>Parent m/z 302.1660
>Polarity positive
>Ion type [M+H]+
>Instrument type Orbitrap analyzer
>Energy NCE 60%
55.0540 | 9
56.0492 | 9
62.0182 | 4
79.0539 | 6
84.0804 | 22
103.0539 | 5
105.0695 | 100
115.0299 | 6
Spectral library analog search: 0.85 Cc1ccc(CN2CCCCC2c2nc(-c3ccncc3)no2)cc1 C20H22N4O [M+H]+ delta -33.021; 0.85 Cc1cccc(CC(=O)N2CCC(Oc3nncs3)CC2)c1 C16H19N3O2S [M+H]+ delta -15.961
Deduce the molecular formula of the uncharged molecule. C17H20FN3O
Interpreted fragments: 105.0695 C8H9+; 84.0804 C5H10N+; 56.0492 C3H6N+
What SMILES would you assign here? CC(c1ccccc1)N1CCC(Oc2ncc(F)cn2)CC1
